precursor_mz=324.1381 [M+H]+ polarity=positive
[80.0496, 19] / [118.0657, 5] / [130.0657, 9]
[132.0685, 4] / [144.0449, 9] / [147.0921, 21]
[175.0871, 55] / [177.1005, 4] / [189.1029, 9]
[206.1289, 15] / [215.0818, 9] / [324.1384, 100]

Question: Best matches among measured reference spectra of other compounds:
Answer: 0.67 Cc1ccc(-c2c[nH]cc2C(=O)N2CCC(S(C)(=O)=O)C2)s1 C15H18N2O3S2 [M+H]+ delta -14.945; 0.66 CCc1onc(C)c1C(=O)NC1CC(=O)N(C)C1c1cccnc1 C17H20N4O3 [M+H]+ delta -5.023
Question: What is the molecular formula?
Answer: C15H21N3O3S
Question: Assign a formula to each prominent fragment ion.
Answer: 206.1289 C11H16N3O+; 189.1029 C11H13N2O+; 175.0871 C10H11N2O+; 147.0921 C9H11N2+; 80.0496 C5H6N+
Question: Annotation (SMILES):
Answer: CN1C(=O)CC(CNS(=O)(=O)CC2CC2)C1c1ccncc1
Question: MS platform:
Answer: Bruker timsTOF Pro 2
Question: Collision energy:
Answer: stepped 20/40/60 eV
Question: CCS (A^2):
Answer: 178.1
